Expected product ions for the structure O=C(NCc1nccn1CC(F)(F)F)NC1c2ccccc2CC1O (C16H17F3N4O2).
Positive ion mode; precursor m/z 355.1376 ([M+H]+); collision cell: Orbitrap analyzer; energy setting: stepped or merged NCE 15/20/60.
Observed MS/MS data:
54.034 (3, C3H4N+), 105.070 (4, C8H9+), 133.065 (12, C9H9O+), 150.091 (22, C9H12NO+), 163.048 (100, C6H6F3N2+), 180.074 (49, C6H9F3N3+), 206.054 (33, C7H7F3N3O+), 355.137 (5, C16H18F3N4O2+)
